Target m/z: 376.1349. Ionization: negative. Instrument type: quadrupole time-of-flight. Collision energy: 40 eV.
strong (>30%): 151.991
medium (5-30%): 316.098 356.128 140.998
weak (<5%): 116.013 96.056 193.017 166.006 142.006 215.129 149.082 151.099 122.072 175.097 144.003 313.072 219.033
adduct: [M-H]-
formula: C18H21ClFN5O
smiles: O=C(CN1CCCC(c2nncn2C2CC2)C1)Nc1cc(Cl)ccc1F
